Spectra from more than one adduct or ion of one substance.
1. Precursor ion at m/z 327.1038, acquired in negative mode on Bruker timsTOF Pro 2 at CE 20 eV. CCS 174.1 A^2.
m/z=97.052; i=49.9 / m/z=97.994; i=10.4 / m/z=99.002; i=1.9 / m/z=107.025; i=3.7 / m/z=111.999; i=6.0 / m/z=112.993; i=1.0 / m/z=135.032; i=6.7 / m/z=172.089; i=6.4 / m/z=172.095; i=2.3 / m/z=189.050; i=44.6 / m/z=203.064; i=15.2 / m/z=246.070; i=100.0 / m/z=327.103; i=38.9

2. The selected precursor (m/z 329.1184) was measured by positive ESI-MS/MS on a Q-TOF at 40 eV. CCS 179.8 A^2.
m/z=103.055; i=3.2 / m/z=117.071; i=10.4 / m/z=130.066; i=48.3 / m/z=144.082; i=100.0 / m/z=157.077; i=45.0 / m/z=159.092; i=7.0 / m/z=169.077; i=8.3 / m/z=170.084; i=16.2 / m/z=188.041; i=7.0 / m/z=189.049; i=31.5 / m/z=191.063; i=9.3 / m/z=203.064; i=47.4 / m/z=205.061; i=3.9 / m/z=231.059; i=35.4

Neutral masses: 328.1111 from 327.1038 as [M-H]-; 328.1111 from 329.1184 as [M+H]+.
{"formula": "C15H16N6OS", "fragments": "from the [M+H]+ precursor, 231.059 C12H11N2OS+; 203.064 C11H11N2S+; 191.063 C10H11N2S+; 189.049 C10H9N2S+; 157.077 C10H9N2+", "smiles": "Cc1ccccc1-n1ccnc1SCC(=O)NCc1c[nH]nn1"}
